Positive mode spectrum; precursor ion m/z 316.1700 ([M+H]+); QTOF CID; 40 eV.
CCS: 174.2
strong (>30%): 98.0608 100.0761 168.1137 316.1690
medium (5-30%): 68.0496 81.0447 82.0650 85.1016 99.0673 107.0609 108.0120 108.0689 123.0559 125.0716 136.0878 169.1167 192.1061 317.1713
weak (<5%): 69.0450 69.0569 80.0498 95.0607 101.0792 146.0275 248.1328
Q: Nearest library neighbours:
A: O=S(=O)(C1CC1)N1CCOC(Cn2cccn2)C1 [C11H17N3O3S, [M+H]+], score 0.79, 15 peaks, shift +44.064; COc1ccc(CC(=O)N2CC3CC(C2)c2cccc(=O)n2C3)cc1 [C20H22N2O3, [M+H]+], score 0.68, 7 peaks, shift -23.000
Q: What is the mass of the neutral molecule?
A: 315.1617
Q: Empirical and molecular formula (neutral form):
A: C14H25N3O3S
Q: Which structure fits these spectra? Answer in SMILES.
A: CC(C)(C)CCS(=O)(=O)N1CCOC(Cn2cccn2)C1
Q: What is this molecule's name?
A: 4-(3,3-dimethylbutanesulfonyl)-2-[(1H-pyrazol-1-yl)methyl]morpholine
